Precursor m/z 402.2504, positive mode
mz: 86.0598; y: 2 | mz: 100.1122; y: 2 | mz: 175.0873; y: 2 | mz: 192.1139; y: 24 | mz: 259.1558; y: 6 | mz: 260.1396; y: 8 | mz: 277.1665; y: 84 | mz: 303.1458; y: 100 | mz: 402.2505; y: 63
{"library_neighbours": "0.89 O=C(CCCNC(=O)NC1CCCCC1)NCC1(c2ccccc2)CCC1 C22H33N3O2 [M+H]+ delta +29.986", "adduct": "[M+H]+", "neutral_mass": "401.2427", "formula": "C21H31N5O3", "smiles": "O=C(CCCNC(=O)NC1CCCCC1)NC1CCN(C(=O)c2ccccn2)C1", "name": "4-[(cyclohexylcarbamoyl)amino]-N-[1-(pyridine-2-carbonyl)pyrrolidin-3-yl]butanamide", "instrument": "Bruker timsTOF Pro 2", "collision_energy": "20 eV", "ccs": "197.4"}
